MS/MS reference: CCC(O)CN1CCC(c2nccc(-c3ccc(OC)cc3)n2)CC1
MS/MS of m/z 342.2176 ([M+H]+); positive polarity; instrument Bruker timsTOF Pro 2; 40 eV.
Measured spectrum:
>30%: m/z 253.134 [C16H17N2O+]
5-30%: m/z 342.217 [C20H28N3O2+] 340.203 324.207 [C20H26N3O+] 282.161 [C17H20N3O+] 268.144 [C16H18N3O+] 239.118 [C15H15N2O+] 238.111 [C15H14N2O+] 227.118 [C14H15N2O+] 225.102 [C14H13N2O+] 224.096 [C14H12N2O+] 210.116 [C14H14N2+]
<5%: m/z 322.192 309.183 [C19H23N3O+] 281.166 [C18H21N2O+] 251.118 [C16H15N2O+] 226.111 [C14H14N2O+] 187.087 [C11H11N2O+]
CCS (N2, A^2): 184.6
